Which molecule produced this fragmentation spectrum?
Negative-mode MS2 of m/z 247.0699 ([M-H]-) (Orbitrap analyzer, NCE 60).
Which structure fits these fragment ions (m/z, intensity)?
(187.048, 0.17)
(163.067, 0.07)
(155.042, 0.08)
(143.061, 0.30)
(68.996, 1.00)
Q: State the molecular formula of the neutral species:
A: C10H11F3N2O2
Q: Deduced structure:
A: O=C(O)Cn1nc(C(F)(F)F)c2c1CCCC2
